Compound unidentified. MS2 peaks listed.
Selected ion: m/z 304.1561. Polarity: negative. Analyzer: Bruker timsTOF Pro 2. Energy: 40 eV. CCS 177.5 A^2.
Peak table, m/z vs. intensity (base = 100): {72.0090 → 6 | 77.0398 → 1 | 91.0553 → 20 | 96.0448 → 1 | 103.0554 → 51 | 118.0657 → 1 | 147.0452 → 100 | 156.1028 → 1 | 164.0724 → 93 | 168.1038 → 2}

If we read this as [M-H]-, the neutral should be 304.1561 + 1.0073 = 305.1634 Da.
We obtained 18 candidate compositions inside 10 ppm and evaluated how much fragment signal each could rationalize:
C17H23NO4 +2.2 ppm, 100%
C15H20FN5O -5.9 ppm, 99%
C8H22F3N7S +8.0 ppm, 71%
Tie-break: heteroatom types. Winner C17H23NO4 (+2.2 ppm, RDBE 7); runner-up C15H20FN5O needs more element kinds.
Product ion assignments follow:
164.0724 C9H10NO2-, loss of C8H12O2
147.0452 C9H7O2-, loss of C8H15NO2
103.0554 C8H7-, loss of C9H15NO4
91.0553 C7H7-, loss of C10H15NO4
72.0090 C2H2NO2-, loss of C15H20O2
Record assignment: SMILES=CC1CCC(CCC(=O)NC(Cc2ccccc2)C(=O)O)O1; formula=C17H23NO4
